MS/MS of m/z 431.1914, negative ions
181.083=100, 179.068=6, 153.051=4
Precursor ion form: [M+HCOO]-
What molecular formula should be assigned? C21H24F2N4O
For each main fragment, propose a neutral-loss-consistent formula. 181.083 C11H11F2-, 179.068 C11H9F2-, 153.051 C9H7F2-
SMILES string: O=C(NCC1CCCN1c1cccnn1)C1(c2cc(F)cc(F)c2)CCCC1
Which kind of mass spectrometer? Bruker timsTOF Pro 2
Which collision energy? 40 eV
Collision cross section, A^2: 200.8
